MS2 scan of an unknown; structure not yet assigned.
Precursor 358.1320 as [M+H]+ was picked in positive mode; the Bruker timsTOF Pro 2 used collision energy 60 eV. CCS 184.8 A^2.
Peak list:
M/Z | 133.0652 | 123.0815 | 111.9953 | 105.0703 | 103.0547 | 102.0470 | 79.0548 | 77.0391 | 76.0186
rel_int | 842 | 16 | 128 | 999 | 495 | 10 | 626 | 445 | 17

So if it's [M+H]+, the molecule itself is 358.1320 - 1.0073 = 357.1247 Da.
Taking C19H20ClN3O2 from the 72 candidates at 10 ppm (+0.9 ppm error, RDBE 11).
Annotated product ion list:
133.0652 C9H9O+, loss of C10H12ClN3O
111.9953 C5H3ClN+, loss of C14H18N2O2
105.0703 C8H9+, loss of C11H12ClN3O2
103.0547 C8H7+, loss of C11H14ClN3O2
79.0548 C6H7+, loss of C13H14ClN3O2
77.0391 C6H5+, loss of C13H16ClN3O2; phenyl
Hit: 1-(5-chloropyridine-2-carbonyl)-4-(4-ethylbenzoyl)piperazine, C19H20ClN3O2, CCc1ccc(C(=O)N2CCN(C(=O)c3ccc(Cl)cn3)CC2)cc1
